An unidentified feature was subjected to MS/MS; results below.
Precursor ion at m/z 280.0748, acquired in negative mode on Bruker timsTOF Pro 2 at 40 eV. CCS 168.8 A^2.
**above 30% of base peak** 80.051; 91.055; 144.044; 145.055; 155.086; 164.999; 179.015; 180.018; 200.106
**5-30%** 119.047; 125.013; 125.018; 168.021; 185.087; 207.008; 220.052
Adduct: [M-H]-
Precursor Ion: C14H15ClNO3-
Formula: C14H16ClNO3
Smiles: Cc1c(Cl)cccc1C(=O)NC(CC1CC1)C(=O)O
